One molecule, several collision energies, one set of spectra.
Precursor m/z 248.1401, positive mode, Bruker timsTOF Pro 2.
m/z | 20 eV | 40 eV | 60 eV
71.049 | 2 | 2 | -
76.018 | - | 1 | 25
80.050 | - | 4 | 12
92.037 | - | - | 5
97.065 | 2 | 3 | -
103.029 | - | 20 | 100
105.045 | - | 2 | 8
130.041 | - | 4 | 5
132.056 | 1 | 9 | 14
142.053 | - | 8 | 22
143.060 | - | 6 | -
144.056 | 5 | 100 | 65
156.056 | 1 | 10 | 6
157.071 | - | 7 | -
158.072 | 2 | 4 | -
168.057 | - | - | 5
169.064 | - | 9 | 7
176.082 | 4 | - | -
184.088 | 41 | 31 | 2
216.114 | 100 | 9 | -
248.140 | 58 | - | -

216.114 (C12H14N3O+) rules the low-energy spectrum, and 103.029 (C6H3N2+) rules the high-energy one.
ADDUCT	[M+H]+
FRAGMENTS	216.114 C12H14N3O+; 184.088 C11H10N3+; 156.056 C9H6N3+; 144.056 C8H6N3+; 142.053 C9H6N2+; 132.056 C7H6N3+; 103.029 C6H3N2+; 80.050 C5H6N+
FORMULA	C13H17N3O2
SMILES	COCC1CC(OC)CN1c1cc(C#N)ccn1
